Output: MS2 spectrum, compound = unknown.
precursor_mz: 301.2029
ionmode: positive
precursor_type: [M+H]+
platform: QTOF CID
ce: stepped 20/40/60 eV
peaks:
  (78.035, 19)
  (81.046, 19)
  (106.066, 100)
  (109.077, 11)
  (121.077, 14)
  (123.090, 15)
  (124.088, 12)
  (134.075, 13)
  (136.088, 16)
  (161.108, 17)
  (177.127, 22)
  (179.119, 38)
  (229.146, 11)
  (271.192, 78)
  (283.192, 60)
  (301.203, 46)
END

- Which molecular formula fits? C17H24N4O
- What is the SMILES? CC(NC1CCOC1c1ccnn1C(C)C)c1ccccn1
